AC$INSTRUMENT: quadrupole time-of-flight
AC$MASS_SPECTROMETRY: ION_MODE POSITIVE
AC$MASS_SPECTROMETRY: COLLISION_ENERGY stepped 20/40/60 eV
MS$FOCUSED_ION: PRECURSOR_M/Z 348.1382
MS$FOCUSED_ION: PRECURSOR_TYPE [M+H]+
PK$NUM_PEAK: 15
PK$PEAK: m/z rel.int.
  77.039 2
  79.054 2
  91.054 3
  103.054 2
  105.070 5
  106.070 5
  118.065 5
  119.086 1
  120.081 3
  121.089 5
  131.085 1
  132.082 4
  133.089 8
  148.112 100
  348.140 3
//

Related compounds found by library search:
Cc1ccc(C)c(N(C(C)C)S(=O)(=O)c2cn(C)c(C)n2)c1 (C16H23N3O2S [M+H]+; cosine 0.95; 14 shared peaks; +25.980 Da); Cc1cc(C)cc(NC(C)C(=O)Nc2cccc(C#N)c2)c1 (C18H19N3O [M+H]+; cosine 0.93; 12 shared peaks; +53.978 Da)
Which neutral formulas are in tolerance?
C11H27Cl2N5OS (-1.2 ppm), C17H21N3O3S (+1.6 ppm), C15H23F2N3S2 (+2.2 ppm), C22H18FNO2 (-3.6 ppm), C14H25N3O3S2 (-8.1 ppm); 72 CHNOPSFCl formulas within 10 ppm
State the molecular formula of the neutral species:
C17H21N3O3S
Formula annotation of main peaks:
148.112 C10H14N+; 133.089 C9H11N+; 121.089 C8H11N+; 118.065 C8H8N+; 105.070 C8H9+
SMILES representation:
Cc1ccc(C)c(NC(C)C(=O)Nc2cccc(S(N)(=O)=O)c2)c1
